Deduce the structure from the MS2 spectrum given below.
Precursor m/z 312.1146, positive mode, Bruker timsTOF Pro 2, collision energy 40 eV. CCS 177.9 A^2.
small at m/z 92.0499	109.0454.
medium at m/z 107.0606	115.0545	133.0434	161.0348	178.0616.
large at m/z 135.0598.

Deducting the [M+H]+ adduct from the precursor gives 312.1146 - 1.0073 = 311.1073 Da.
Even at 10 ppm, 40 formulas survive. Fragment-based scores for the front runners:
C17H14FN3O2 +1.0 ppm, 100%
C10H14FN9S -1.2 ppm, 100%
C14H15F2N3O3 -2.6 ppm, 100%
C12H15ClFN7 +3.8 ppm, 100%
Both C17H14FN3O2 and C10H14FN9S account for the product ions equally. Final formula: C17H14FN3O2 (+1.0 ppm, RDBE 12).
Can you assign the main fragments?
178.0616 C8H8N3O2+, loss of C9H7F
161.0348 C8H5N2O2+, loss of C9H10FN
135.0598 C9H8F+, loss of C8H7N3O2
133.0434 C9H6F+, loss of C8H9N3O2
115.0545 C9H7+, loss of C8H8FN3O2
109.0454 C7H6F+, loss of C10H9N3O2; fluorobenzyl
107.0606 C6H7N2+, loss of C11H8FNO2
Correct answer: O=C(NC1CCc2ccc(F)cc21)c1ccc2[nH]c(=O)[nH]c2c1 with formula C17H14FN3O2
